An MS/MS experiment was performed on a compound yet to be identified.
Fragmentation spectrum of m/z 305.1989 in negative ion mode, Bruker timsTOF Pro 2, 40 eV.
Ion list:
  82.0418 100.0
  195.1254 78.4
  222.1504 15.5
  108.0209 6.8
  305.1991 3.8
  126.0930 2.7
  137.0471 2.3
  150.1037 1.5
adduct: [M-H]-
neutral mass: 306.2056
precursor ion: C16H25N4O2-
fragments: 222.1504 C13H20NO2-; 195.1254 C9H15N4O-; 108.0209 C4H2N3O-; 82.0418 C3H4N3-
formula: C16H26N4O2
rdbe: 6
groups: amide; pyrazole
smiles: CC(C)CC(NC(=O)C1CCCCC1)C(=O)Nc1cc[nH]n1
